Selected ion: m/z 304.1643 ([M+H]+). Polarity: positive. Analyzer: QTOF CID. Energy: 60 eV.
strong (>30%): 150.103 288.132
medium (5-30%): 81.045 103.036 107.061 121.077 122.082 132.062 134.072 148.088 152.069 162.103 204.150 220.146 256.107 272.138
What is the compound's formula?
C14H20F3N3O
Top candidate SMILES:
COC1(C(F)(F)F)CCN(c2ccnc(C(C)C)n2)CC1
Molecule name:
4-[4-methoxy-4-(trifluoromethyl)piperidin-1-yl]-2-(propan-2-yl)pyrimidine
